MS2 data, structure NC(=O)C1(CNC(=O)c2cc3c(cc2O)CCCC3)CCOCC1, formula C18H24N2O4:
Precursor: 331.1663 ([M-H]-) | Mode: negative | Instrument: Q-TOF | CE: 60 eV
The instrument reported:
30-100%: 119.049 [C8H7O-], 147.081 [C10H11O-], 172.077 [C11H10NO-]. 5-30%: 108.045 [C6H6NO-], 110.061 [C6H8NO-], 126.056 [C6H8NO2-], 128.071 [C6H10NO2-], 202.087 [C12H12NO2-].
Ion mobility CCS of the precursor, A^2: 183.6
